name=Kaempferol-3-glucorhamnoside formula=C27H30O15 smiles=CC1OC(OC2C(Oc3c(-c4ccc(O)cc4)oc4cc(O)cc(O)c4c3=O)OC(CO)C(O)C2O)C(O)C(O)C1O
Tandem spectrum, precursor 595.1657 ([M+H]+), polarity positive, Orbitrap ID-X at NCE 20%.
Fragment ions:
287.0551 999 C15H11O6+
129.0542 39 C6H9O3+
85.0279 53 C4H5O2+
71.0487 21 C4H7O+
